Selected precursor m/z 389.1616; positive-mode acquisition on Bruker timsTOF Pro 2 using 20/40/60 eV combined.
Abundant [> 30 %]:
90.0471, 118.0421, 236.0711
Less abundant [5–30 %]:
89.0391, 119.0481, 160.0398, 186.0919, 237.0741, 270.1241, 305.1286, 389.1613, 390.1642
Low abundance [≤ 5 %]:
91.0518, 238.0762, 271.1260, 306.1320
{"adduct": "[M+H]+", "formula": "C22H20N4O3", "smiles": "Cc1nnc(C2CCCN2C(=O)c2cccc(COc3cccc(C#N)c3)c2)o1"}
